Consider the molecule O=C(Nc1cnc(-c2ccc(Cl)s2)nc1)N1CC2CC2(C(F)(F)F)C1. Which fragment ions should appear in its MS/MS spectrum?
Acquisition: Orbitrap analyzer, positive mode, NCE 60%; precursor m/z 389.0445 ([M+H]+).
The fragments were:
78.940/3
148.009/6
159.043/7
194.011/8
202.007/10 "C9H4N3OS+"
203.015/54
206.011/4
237.983/100 "C9H5ClN3OS+"
